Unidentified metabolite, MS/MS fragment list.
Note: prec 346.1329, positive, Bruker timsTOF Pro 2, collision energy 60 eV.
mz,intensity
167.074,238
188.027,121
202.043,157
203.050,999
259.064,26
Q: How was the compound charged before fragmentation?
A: [M+H]+
Q: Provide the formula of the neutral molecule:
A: C18H20ClN3O2
Q: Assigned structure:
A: CCN(C)C(=O)CNC(=O)c1cc(C2CC2)nc2ccc(Cl)cc12
